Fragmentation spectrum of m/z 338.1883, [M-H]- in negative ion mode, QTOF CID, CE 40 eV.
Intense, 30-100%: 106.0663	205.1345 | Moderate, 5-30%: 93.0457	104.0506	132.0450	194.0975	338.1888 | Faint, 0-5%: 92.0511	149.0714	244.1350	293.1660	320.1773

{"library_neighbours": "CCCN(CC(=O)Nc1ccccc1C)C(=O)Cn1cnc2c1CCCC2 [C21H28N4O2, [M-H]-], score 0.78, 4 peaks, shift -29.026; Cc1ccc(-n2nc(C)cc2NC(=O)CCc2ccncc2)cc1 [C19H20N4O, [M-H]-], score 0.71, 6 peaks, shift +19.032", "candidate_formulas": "C12H27ClFN7O (+1.8 ppm), C20H25N3O2 (+2.7 ppm), C15H26ClN7 (+5.2 ppm), C16H31ClFNO3 (-6.1 ppm); 29 CHNOPSFCl formulas within 10 ppm", "formula": "C20H25N3O2", "name": "N-(butan-2-yl)-3-methyl-4-[3-(pyridin-4-yl)propanamido]benzamide", "smiles": "CCC(C)NC(=O)c1ccc(NC(=O)CCc2ccncc2)c(C)c1"}
